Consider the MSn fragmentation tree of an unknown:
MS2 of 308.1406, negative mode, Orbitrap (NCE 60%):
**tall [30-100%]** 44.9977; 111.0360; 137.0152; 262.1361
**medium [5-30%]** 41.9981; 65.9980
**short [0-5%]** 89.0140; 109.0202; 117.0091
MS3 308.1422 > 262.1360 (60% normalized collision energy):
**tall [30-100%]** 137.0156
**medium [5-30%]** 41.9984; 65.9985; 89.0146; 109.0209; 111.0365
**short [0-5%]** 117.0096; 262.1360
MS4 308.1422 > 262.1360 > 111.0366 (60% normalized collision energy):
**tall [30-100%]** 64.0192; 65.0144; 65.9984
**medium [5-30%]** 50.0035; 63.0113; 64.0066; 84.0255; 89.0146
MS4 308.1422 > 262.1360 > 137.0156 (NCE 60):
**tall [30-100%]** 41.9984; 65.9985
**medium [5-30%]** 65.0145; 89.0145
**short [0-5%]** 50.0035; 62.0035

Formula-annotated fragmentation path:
C15H19FN3O3- -(CH2O2)-> C14H17FN3O- -(C9H13NO)-> C5H4FN2-
C15H19FN3O3- -(CH2O2)-> C14H17FN3O- -(C8H15N)-> C6H2FN2O-
ADDUCT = [M+HCOO]-
FORMULA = C14H18FN3O
SMILES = C1CC2CC(C1)CN(C(=O)Nc1ccc(F)nc1)C2
NAME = N-(6-fluoropyridin-3-yl)-3-azabicyclo[3.3.1]nonane-3-carboxamide
